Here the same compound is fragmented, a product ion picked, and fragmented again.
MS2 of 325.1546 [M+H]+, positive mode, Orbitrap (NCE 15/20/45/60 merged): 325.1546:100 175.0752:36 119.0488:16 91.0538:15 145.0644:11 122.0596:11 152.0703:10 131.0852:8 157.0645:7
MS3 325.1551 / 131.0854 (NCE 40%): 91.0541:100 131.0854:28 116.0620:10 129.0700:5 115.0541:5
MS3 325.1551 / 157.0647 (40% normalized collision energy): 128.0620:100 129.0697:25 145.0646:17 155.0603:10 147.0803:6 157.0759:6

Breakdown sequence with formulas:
C19H21N2O3+, minus C9H10N2O3 gives C10H11+
C19H21N2O3+, minus C8H12N2O2 gives C11H9O+
Elemental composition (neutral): C19H20N2O3. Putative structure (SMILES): O=C(Nc1cnc2c(c1)COCC2)c1cccc(C2CCOC2)c1.
